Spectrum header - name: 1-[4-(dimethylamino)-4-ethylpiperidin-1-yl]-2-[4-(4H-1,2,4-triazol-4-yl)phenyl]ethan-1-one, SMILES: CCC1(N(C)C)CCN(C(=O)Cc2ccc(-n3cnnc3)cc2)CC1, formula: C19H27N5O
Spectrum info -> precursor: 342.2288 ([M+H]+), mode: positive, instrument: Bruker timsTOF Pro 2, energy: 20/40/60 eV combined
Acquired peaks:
Peak m/z,rel_int,Annotation
342.2298,12,C19H28N5O+
297.1718,100,C17H21N4O+
215.0938,7,C11H11N4O+
203.0936,2,C10H11N4O+
186.0672,26,C10H8N3O+
159.0797,12,C11H11O+
158.0723,10,C9H8N3+
131.0605,10,
112.1126,3,C7H14N+
Collision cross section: 186.9
